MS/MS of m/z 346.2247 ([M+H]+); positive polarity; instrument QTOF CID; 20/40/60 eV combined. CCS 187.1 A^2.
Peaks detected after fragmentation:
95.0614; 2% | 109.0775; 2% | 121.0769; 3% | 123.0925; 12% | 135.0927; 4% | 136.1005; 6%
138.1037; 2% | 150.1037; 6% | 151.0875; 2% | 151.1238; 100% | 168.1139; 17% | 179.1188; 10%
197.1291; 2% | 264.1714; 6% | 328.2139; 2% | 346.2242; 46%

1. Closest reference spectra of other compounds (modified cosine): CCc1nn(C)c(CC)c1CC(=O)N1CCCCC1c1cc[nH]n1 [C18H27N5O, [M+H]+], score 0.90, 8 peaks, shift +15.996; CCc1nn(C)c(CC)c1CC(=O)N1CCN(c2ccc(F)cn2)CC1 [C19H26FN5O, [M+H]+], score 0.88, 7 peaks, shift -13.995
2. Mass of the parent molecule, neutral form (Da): 345.2165
3. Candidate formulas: C10H29ClFN9O (+1.9 ppm), C16H32N3O3P (-2.0 ppm), C18H27N5O2 (+2.7 ppm), C17H31NO6 (+6.6 ppm); 18 CHNOPSFCl formulas within 10 ppm
4. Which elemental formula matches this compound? C18H27N5O2
5. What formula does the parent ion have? C18H28N5O2+
6. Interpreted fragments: 264.1714 C14H22N3O2+; 179.1188 C10H15N2O+; 168.1139 C8H14N3O+; 151.1238 C9H15N2+; 123.0925 C7H11N2+
7. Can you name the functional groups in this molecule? amide, pyrazole
8. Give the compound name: 2-(3,5-diethyl-1-methyl-1H-pyrazol-4-yl)-N-[(2R,3S)-2-(1-methyl-1H-pyrazol-4-yl)oxolan-3-yl]acetamide
9. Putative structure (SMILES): CCc1nn(C)c(CC)c1CC(=O)NC1CCOC1c1cnn(C)c1
